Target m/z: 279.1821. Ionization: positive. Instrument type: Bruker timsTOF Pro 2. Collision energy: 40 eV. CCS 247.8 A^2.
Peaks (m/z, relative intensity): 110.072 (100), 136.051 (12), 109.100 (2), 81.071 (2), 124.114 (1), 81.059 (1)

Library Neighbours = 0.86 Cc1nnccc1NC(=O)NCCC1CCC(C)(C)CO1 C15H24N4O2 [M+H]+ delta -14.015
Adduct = [M+H]+
Formula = C14H22N4O2
Groups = alcohol; urea
Smiles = Cc1nnccc1NC(=O)NCCC1CCCCC1O
Name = rac-1-{2-[(1R,2R)-2-hydroxycyclohexyl]ethyl}-3-(3-methylpyridazin-4-yl)urea
